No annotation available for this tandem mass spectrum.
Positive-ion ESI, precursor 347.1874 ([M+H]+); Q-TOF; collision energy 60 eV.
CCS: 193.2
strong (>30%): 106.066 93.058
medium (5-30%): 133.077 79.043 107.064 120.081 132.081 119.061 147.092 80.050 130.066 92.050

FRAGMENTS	133.077 C8H9N2+, 120.081 C8H10N+, 106.066 C7H8N+, 93.058 C6H7N+, 79.043 C5H5N+
FORMULA	C21H22N4O
SMILES	N#Cc1ccc(N2CCCC(N(Cc3ccncc3)C3CC3)C2=O)cc1
NAME	4-(3-{cyclopropyl[(pyridin-4-yl)methyl]amino}-2-oxopiperidin-1-yl)benzonitrile
